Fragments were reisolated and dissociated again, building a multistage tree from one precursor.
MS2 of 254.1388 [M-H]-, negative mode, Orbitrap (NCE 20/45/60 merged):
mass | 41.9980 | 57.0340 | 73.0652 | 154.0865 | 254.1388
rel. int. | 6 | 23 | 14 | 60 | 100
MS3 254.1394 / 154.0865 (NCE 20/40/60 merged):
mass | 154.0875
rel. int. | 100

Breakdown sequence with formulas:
C13H20NO4-, minus C5H8O2 gives C8H12NO2-
Best-fit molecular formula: C13H21NO4. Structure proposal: CC(C)(C)OC(=O)N1CC2CCCC2(C(=O)O)C1.
